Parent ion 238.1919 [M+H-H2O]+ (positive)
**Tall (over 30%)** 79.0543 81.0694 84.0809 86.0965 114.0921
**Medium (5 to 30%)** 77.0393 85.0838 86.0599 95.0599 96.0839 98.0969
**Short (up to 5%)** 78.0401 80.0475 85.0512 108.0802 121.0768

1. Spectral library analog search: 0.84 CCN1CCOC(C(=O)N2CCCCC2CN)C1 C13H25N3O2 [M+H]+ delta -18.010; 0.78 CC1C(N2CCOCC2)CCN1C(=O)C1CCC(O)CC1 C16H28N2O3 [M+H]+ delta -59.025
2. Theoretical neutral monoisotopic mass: 255.1947
3. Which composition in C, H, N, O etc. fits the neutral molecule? C13H25N3O2
4. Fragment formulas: 114.0921 C6H12NO+, 98.0969 C6H12N+, 95.0599 C5H7N2+, 86.0965 C5H12N+, 86.0599 C4H8NO+, 84.0809 C5H10N+, 81.0694 C6H9+, 79.0543 C6H7+
5. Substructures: amide, primary amine, tertiary amine, morpholine
6. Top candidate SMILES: CCN1CCOC(C(=O)NC2CCCCC2N)C1
7. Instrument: Bruker timsTOF Pro 2
8. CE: 60 eV
9. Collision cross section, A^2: 156.0
